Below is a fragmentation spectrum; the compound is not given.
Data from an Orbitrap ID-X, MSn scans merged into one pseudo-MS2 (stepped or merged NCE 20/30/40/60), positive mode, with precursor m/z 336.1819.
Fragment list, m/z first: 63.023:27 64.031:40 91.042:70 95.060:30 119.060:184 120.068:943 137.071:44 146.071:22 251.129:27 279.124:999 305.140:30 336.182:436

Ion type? [M+H]+. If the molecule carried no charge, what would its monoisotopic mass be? 335.1746. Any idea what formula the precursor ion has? C19H22N5O+. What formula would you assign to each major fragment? 279.124 C16H15N4O+; 120.068 C7H8N2+; 119.060 C7H7N2+. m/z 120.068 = C7H8N2+. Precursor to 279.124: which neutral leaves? C3H7N. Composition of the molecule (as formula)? C19H21N5O. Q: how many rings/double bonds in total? 12. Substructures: tertiary amine, benzene ring, pyridine, piperazine. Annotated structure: Cc1cccc(-c2noc(-c3ccc(N4CCN(C)CC4)nc3)n2)c1. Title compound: 1-METHYL-4-{5-[3-(3-METHYLPHENYL)-1,2,4-OXADIAZOL-5-YL]PYRIDIN-2-YL}PIPERAZINE.
